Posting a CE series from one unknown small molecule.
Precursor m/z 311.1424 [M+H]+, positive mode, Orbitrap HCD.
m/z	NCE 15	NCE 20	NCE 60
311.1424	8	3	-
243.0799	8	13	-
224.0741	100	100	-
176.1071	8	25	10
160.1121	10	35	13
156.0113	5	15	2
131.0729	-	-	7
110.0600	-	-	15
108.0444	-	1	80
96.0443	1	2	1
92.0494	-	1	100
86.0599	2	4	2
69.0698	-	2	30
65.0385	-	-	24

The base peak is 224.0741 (C11H14NO2S+) when the collision energy is low and 92.0494 (C6H6N+) when it is high.
Give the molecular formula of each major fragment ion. 243.0799 C10H15N2O3S+; 224.0741 C11H14NO2S+; 160.1121 C11H14N+; 156.0113 C6H6NO2S+; 92.0494 C6H6N+; 69.0698 C5H9+; 65.0385 C5H5+
Write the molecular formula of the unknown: C15H22N2O3S
Structure, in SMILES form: c1cc(NC2CCCC2)ccc1S(=O)(=O)N1CCOCC1
